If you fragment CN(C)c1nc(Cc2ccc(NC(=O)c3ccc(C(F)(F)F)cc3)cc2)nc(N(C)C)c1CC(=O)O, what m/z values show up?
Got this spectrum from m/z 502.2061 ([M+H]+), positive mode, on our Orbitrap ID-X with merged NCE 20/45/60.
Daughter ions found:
68.0495:6 70.0651:7 71.0604:13 72.0444:6 82.0652:14 84.0808:50 94.0526:11 100.0758:18 107.0604:6 109.0761:100 111.0918:60 125.0711:16 154.1341:6 173.0214:7 458.2168:6 502.2056:66
